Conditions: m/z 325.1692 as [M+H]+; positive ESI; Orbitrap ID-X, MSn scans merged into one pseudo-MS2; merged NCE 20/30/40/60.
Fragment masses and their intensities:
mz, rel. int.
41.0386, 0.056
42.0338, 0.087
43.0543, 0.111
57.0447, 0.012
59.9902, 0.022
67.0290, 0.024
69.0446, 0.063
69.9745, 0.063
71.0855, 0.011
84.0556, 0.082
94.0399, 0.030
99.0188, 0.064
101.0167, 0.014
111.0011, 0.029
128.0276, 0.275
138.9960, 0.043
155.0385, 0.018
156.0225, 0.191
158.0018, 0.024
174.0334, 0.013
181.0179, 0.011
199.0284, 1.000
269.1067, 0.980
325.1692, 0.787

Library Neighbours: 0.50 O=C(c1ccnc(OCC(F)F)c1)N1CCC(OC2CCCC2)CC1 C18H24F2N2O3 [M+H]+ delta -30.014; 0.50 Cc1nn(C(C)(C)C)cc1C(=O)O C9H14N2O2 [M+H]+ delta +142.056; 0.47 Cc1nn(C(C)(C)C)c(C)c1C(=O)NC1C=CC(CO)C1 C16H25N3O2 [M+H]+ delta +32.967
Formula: C15H24N4O2S
Fragments: 269.1067 C11H17N4O2S+, 199.0284 C6H7N4O2S+, 43.0543 C3H7+
Groups: thioether, imidazole, pyrimidine
Smiles: CCCCCn1c(SC(C)CC)nc2c1c(=O)[nH]c(=O)n2C
